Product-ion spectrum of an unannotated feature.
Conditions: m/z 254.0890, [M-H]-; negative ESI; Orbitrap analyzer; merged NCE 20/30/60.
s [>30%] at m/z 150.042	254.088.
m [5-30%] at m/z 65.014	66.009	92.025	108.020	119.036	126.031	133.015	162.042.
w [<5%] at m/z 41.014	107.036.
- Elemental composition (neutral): C9H13N5O4
- Annotated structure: Nc1nc(=O)c2ncn(COC(CO)CO)c2[nH]1
- Compound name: Ganciclovir
